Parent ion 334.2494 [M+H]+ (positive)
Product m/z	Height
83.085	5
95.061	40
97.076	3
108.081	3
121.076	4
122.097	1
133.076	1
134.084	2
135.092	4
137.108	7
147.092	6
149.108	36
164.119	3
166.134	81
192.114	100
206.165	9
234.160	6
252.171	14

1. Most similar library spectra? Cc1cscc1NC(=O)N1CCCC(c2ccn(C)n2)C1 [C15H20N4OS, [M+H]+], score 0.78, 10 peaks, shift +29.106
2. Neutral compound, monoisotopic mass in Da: 333.2416
3. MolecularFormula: C19H31N3O2
4. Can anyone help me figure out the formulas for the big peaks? 252.171 C13H22N3O2+, 192.114 C10H14N3O+, 166.134 C9H16N3+, 149.108 C9H13N2+, 95.061 C5H7N2+
5. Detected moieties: amide, pyrrolidine, pyrazole
6. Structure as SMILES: CCC(OC1CCCCC1)C(=O)N1CCC(Cc2cnn(C)c2)C1
7. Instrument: Bruker timsTOF Pro 2
8. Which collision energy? 40 eV
9. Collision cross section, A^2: 179.1
